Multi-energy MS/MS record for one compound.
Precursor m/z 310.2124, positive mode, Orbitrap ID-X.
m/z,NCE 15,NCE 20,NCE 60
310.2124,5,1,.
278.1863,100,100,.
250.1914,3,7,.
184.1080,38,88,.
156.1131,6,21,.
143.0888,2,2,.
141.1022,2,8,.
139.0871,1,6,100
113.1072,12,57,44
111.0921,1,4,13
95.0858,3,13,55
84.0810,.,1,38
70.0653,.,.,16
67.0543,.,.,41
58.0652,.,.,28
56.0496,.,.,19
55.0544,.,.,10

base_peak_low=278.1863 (C15H24N3O2+); base_peak_high=139.0871 (C7H11N2O+)
Q: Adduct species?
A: [M+H]+
Q: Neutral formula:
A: C16H27N3O3
Q: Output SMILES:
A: COC1(CNC(=O)N2CCN(C3CC3)C(=O)C2)CCCCC1
